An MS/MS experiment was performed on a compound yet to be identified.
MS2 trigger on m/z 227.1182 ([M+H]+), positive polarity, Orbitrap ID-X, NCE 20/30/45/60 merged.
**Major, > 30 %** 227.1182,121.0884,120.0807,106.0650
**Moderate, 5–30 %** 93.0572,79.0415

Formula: C14H14N2O
Smiles: CC(C)(C(=O)c1cccnc1)c1cccnc1
Name: metyrapone
